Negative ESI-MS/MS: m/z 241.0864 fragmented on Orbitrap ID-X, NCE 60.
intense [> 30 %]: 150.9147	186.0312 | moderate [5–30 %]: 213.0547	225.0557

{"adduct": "[M-H]-", "neutral_mass": "242.0943", "formula": "C15H14O3", "fragments": "225.0557 C14H9O3-; 213.0547 C13H9O3-; 186.0312 C11H6O3-", "smiles": "CC(C)=CCC1=C(O)c2ccccc2C(=O)C1=O", "name": "lapachol", "reported_from": "Tabebuia rosea, Handroanthus impetiginosus, Tectona grandis and 16 more"}
